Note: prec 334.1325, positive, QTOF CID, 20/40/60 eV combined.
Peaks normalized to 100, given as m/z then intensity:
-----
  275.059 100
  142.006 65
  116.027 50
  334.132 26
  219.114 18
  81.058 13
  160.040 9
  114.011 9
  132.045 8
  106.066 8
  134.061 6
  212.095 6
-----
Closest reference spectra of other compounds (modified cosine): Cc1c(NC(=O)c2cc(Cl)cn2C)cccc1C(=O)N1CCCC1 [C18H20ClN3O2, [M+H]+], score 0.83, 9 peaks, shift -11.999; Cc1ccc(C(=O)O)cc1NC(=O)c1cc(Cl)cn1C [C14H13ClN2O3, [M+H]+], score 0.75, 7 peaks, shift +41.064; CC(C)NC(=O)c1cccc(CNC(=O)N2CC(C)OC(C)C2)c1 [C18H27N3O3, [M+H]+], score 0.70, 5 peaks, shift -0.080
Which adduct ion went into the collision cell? [M+H]+
Which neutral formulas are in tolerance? C17H20ClN3O2 (+2.5 ppm), C16H25Cl2NO2 (-3.0 ppm), C9H24ClN5O4S (+4.4 ppm), C12H20FN5O3S (-5.6 ppm), C15H24FNO2S2 (+5.9 ppm); 59 CHNOPSFCl formulas within 10 ppm
Top-ranked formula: C17H20ClN3O2
Detected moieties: amide; benzene ring; aryl chloride
Top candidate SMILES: Cc1ccc(NC(=O)c2cc(Cl)cn2C)cc1C(=O)NC(C)C
